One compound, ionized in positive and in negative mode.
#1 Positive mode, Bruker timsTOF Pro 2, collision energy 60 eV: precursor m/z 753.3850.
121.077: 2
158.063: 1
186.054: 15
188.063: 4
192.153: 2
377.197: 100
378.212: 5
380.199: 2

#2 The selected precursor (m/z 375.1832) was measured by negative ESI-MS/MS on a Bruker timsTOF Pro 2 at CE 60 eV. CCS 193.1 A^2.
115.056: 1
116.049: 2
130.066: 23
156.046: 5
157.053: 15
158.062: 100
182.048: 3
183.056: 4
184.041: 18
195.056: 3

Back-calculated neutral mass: 376.1889 from 753.3850 as [2M+H]+, 376.1905 from 375.1832 as [M-H]-.
FORMULA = C22H24N4O2
FRAGMENTS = from the [2M+H]+ precursor, 377.197 C22H25N4O2+, 186.054 C11H8NO2+
SMILES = O=C(Cc1cc2ccccc2[nH]c1=O)NCC1CCN(c2ccncc2)CC1
